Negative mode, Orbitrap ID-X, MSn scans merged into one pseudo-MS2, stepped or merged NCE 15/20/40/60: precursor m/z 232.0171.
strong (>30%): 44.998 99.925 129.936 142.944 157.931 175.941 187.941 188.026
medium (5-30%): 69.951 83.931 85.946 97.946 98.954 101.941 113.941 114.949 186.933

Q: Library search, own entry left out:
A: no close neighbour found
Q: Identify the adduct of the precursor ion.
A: [M-H]-
Q: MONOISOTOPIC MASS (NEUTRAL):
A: 233.0244
Q: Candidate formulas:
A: C12H8ClNO2 (+0.1 ppm), C7H5F2N3O4 (-1.9 ppm), C5H8ClN7S (-2.9 ppm), C7H9Cl2N5 (+3.8 ppm); 12 CHNOPSFCl formulas within 5 ppm
Q: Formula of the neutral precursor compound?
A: C12H8ClNO2
Q: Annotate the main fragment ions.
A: 44.998 CHO2-
Q: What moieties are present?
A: carboxylic acid; benzene ring; pyridine; aryl chloride
Q: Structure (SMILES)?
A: O=C(O)c1cc(-c2ccccn2)ccc1Cl
